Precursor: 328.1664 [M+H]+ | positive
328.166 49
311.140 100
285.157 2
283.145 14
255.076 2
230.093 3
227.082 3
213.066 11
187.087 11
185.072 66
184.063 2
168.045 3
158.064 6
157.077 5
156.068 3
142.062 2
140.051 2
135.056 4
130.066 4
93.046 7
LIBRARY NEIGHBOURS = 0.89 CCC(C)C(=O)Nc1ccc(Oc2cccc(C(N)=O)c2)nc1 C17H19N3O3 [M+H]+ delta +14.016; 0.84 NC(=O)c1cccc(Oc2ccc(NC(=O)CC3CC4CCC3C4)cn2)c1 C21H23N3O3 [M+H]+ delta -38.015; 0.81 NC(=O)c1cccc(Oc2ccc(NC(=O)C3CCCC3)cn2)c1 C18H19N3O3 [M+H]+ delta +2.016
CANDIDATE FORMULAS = C18H21N3O3 (+2.5 ppm), C13H21F4N3O2 (+6.5 ppm), C23H21NO (-9.8 ppm); 36 CHNOPSFCl formulas within 10 ppm
FORMULA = C18H21N3O3
FRAGMENTS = 311.140 C18H19N2O3+, 283.145 C17H19N2O2+, 185.072 C11H9N2O+
GROUPS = amide; benzene ring; pyridine
SMILES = CC(C)(C)CC(=O)Nc1ccc(Oc2cccc(C(N)=O)c2)nc1
NAME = 3-{[5-(3,3-dimethylbutanamido)pyridin-2-yl]oxy}benzamide
INSTRUMENT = Bruker timsTOF Pro 2
COLLISION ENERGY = 20/40/60 eV combined
CCS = 190.9
